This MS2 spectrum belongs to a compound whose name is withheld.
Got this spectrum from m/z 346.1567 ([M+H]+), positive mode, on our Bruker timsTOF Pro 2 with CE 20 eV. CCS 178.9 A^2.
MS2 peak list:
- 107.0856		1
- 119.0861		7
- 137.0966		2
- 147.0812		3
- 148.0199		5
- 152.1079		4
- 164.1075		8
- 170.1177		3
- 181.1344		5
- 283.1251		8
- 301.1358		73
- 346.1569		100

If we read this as [M+H]+, the neutral should be 346.1567 - 1.0073 = 345.1494 Da.
Taking C18H20FN3O3 from the 59 candidates at 10 ppm (+1.6 ppm error, RDBE 10).
Fragment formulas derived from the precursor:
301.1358 C17H18FN2O2+, loss of formamide (or NH3 + CO) (CH3NO)
283.1251 C17H16FN2O+, loss of CH5NO2
164.1075 C10H14NO+, loss of C8H7FN2O2
148.0199 C8H3FNO+, loss of C10H18N2O2
119.0861 C9H11+, loss of C9H10FN3O3
Q: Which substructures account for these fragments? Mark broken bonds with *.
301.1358 *C1CCC(C2CCN(C(=O)c3ccc(F)c(C#N)c3)CC2)O1
148.0199 *C(=O)c1ccc(F)c(C#N)c1
Confirmed: C1CC(C2CCN(C(=O)c3ccc(F)c(C#N)c3)CC2)OC1C(N)=O (C18H20FN3O3).
A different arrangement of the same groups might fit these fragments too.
